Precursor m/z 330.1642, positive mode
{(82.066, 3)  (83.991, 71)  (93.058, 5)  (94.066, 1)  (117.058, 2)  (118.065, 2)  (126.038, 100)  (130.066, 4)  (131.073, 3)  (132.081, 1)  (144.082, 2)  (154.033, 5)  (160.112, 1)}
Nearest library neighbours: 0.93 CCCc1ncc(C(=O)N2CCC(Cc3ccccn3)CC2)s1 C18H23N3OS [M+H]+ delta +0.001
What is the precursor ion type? [M+H]+
Elemental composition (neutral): C18H23N3OS
rdbe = 9
Functional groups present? amide, pyridine, piperidine, thiazole
Predicted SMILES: CC(C)c1ncc(C(=O)N2CCC(Cc3ccccn3)CC2)s1
Instrument: Bruker timsTOF Pro 2
Energy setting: 60 eV
Collision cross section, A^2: 181.3
